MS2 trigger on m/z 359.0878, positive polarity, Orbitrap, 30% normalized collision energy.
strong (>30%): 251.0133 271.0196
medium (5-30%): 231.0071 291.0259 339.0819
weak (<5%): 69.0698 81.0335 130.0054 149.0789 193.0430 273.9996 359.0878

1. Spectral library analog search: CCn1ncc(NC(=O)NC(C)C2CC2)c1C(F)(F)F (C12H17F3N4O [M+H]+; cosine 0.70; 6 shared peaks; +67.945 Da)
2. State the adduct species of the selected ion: [M+H]+
3. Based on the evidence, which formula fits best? C15H14ClF3N4O
4. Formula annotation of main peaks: 339.0819 C15H14ClF2N4O+; 291.0259 C10H7ClF3N4O+; 271.0196 C10H6ClF2N4O+; 251.0133 C10H5ClFN4O+; 231.0071 C10H4ClN4O+
5. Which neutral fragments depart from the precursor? FH (hydrogen fluoride) to 339.0819
6. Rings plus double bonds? 9
7. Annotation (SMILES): O=C(NC1CCCC1)c1cnn(-c2ncccc2Cl)c1C(F)(F)F
